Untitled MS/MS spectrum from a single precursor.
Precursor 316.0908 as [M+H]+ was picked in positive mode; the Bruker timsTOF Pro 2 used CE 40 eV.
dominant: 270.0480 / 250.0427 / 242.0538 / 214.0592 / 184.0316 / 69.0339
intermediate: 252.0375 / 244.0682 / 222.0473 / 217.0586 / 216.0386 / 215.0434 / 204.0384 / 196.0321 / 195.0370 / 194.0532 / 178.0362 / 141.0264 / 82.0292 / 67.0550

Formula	C13H12F3N3O3
Smiles	O=c1[nH]c(C(F)(F)F)ccc1-c1noc(CC2CCOC2)n1
Name	3-{5-[(oxolan-3-yl)methyl]-1,2,4-oxadiazol-3-yl}-6-(trifluoromethyl)-1,2-dihydropyridin-2-one
